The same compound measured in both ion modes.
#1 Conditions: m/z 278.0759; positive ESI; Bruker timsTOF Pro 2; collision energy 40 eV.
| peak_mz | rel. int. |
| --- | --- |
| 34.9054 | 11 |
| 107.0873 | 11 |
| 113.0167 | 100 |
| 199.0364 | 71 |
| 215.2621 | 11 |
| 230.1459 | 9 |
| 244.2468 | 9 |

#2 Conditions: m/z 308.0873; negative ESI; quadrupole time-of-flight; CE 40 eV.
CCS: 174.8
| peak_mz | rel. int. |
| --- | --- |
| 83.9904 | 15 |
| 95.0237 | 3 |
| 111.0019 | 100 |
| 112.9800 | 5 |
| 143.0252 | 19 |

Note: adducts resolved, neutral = 309.0948 from 278.0759 as [M+H-CH3OH]+; 309.0946 from 308.0873 as [M-H]-.
1. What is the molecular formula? C14H16FN3O2S
2. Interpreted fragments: from the [M-H]- precursor, 111.0019 C4H3N2S-; 83.9904 C3H2NS-
3. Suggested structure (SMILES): COCc1csc(NC(=O)NCCc2ccccc2F)n1
